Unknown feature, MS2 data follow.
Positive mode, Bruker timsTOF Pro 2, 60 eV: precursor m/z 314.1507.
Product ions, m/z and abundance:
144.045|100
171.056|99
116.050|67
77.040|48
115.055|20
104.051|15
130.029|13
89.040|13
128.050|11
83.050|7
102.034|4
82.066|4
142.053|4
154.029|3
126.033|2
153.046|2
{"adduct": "[M+H]+", "formula": "C17H19N3O3", "smiles": "O=C(c1c[nH]nc1-c1ccccc1)N1CCOC2(CCOC2)C1"}
